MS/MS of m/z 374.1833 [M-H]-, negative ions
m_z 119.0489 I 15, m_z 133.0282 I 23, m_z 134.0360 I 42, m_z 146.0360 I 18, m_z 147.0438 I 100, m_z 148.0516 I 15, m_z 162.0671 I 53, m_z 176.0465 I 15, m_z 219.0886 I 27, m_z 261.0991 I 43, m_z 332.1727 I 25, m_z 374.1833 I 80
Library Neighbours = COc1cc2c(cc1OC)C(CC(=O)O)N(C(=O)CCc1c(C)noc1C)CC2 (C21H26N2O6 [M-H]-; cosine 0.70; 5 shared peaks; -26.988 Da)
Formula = C18H25N5O4
Rdbe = 9
Smiles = COc1ccc(NC(=O)C2CCNC(=O)C2)c(N2CCN(C(C)=O)CC2)n1
Instrument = Orbitrap ID-X, MSn scans merged into one pseudo-MS2
Collision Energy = NCE 20/30/40/45/60 merged
